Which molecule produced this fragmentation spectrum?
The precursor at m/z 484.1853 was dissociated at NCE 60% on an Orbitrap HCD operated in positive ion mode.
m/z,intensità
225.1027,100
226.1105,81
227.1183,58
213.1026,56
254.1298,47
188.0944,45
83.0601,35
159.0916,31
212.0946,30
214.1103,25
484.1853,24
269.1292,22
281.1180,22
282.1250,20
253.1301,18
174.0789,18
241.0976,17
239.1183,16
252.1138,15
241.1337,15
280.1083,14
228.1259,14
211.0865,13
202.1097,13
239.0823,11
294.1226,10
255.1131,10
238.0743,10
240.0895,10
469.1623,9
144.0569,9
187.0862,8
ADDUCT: [M+H]+
FORMULA: C26H24F3N3O3
SMILES: COc1cc(C=C2CCC3COCC(c4cc(F)c(F)c(F)c4)N3C2=O)ccc1-n1cnc(C)c1
NAME: gamma-Secretase Modulators
